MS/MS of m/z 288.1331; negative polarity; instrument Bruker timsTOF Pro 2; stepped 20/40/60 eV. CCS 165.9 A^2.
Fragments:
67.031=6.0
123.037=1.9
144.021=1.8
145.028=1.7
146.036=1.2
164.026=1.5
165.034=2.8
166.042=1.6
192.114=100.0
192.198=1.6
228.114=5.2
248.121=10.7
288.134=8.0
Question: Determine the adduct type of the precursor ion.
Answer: [M-H]-
Question: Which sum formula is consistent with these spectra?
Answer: C13H18F3N3O
Question: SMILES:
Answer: O=C(c1cc[nH]n1)N(CCC(F)(F)F)C1CCCCC1
Question: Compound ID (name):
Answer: N-cyclohexyl-N-(3,3,3-trifluoropropyl)-1H-pyrazole-3-carboxamide
